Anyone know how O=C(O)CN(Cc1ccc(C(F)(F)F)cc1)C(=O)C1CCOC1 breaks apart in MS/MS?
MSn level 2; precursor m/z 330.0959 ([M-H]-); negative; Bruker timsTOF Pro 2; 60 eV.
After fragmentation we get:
83.0503 19.9 = C5H7O-
145.0264 40.0 = C7H4F3-
145.0296 15.6 = C9H5O2-
146.0405 19.8
151.0236 100.0 = C8H3F2N-
151.0283 22.4
194.0415 44.2
199.0246 22.1
